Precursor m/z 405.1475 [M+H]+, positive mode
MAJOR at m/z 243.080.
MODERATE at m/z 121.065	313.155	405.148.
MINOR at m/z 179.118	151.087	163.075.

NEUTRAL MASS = 404.1406
FORMULA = C20H24N2O5S
SMILES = COc1ccc(CCC(=O)Nc2cc(N3CCCS3(=O)=O)ccc2OC)cc1
INSTRUMENT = Orbitrap ID-X
COLLISION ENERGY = NCE 20%
